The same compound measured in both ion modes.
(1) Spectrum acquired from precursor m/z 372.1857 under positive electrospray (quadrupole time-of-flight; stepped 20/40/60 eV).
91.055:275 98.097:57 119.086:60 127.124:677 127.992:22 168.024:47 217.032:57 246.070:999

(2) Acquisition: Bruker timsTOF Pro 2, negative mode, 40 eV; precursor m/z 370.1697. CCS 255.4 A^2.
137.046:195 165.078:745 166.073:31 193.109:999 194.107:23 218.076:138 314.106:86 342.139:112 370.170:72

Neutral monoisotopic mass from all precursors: 371.1784 from 372.1857 as [M+H]+, 371.1770 from 370.1697 as [M-H]-.
FORMULA: C19H25N5OS
FRAGMENTS: from the [M+H]+ precursor, 246.070 C12H12N3OS+; 217.032 C10H7N3OS+; 127.124 C7H15N2+; 119.086 C9H11+; 91.055 C7H7+
SMILES: CCC(c1ccccc1)c1nnc(NC(=O)N2CCN(C3CC3)CC2)s1
